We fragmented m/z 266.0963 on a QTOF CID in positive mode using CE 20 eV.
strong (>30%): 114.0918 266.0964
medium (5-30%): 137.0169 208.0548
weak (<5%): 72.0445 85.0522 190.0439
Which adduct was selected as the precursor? [M+H]+. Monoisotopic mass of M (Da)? 265.0885. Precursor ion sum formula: C12H16N3O2S+. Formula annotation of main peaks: 208.0548 C9H10N3OS+; 137.0169 C6H5N2S+; 114.0918 C6H12NO+. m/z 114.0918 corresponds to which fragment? C6H12NO+. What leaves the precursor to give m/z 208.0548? C3H6O. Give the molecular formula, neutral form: C12H15N3O2S. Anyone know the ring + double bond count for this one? 7. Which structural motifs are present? amide, tertiary amine, nitrile, morpholine, thiophene. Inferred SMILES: CC1CN(CC(=O)Nc2sccc2C#N)CCO1. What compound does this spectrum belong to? N-(3-cyanothiophen-2-yl)-2-(2-methylmorpholin-4-yl)acetamide.
